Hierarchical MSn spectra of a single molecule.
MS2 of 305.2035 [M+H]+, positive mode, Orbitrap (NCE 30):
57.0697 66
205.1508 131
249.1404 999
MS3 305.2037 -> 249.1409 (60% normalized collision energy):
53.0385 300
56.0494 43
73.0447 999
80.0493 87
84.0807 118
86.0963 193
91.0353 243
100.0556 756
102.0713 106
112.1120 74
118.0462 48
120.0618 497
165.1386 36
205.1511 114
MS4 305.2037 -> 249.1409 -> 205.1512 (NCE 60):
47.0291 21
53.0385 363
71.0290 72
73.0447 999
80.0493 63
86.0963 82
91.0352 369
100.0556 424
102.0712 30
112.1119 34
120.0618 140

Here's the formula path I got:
C15H27F2N2O2+ -(C4H8)-> C11H19F2N2O2+ -(CO2)-> C10H19F2N2+
1. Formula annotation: C15H26F2N2O2
2. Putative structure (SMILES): N1(C2CCN(C(=O)OC(C)(C)C)CC2(F)F)CCCCC1
